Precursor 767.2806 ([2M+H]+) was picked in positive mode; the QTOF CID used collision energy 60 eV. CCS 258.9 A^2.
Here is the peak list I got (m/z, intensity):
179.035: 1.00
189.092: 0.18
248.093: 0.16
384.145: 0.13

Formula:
C21H21NO6
Molecular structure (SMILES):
O1CCOc2cccc(C3CCCN3C(=O)c3cccc(OCC(=O)O)c3)c21
